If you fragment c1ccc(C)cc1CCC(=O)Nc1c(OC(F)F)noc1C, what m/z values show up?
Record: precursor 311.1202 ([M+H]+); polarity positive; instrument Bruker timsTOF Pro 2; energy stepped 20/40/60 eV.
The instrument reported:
[77.0386 16 "C6H5+"; 79.0543 13 "C6H7+"; 91.0546 23 "C7H7+"; 105.0703 94 "C8H9+"; 119.0860 100 "C9H11+"; 147.0808 15 "C10H11O+"; 156.0812 14; 291.1147 22 "C15H16FN2O3+"]
